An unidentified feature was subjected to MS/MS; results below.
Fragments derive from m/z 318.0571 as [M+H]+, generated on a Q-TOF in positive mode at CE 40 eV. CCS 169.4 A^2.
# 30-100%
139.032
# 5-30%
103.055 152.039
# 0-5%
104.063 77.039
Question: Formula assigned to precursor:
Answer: C13H17ClNO4S+
Question: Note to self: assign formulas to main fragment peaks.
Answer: 152.039 C4H10NO3S+, 139.032 C8H8Cl+, 103.055 C8H7+
Question: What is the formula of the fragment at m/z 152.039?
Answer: C4H10NO3S+
Question: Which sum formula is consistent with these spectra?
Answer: C13H16ClNO4S
Question: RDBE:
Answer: 6
Question: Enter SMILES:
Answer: Clc1cc(C)ccc1CC(=O)NC1CS(=O)(=O)CC1O
Question: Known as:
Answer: 2-(2-chloro-4-methylphenyl)-N-[(3S,4S)-4-hydroxy-1,1-dioxo-1lambda6-thiolan-3-yl]acetamide
